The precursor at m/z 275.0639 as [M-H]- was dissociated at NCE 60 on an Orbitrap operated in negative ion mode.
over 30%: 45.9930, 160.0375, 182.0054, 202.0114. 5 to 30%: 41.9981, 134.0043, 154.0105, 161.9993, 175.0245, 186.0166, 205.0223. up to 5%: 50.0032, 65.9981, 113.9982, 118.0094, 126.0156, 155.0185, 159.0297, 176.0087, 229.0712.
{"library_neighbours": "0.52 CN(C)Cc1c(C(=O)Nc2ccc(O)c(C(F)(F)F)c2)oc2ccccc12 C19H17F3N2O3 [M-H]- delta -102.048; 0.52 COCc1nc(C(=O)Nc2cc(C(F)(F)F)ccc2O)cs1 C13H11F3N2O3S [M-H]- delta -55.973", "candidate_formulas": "C8H18ClFN2O3S (+0.4 ppm), C8H12N4O7 (+2.1 ppm), C17H12N2S (-3.4 ppm), C11H11F3N2O3 (-3.6 ppm); 21 CHNOPSFCl formulas within 5 ppm", "formula": "C11H11F3N2O3", "class": "Benzene and substituted derivatives / Trifluoromethylbenzenes", "name": "flutamide", "smiles": "c1(C(F)(F)F)cc(NC(=O)C(C)C)ccc1[N+](=O)[O-]"}
